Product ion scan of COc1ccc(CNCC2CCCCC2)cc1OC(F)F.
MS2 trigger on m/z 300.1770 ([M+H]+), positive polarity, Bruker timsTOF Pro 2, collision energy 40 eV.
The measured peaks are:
105.0339 20 C7H5O+
122.0365 35 C7H6O2+
125.0402 145 C7H6FO+
137.0602 488 C8H9O2+
139.0574 31
187.0574 999 C9H9F2O2+
Ion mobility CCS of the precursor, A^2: 175.6
